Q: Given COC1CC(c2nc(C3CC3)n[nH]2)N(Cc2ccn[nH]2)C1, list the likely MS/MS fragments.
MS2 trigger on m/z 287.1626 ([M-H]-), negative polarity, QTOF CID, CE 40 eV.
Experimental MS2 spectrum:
+++ (> 30 %) at m/z 207.125; 175.099.
++ (5–30 %) at m/z 173.083; 133.051; 148.088.
+ (≤ 5 %) at m/z 108.056; 149.083.
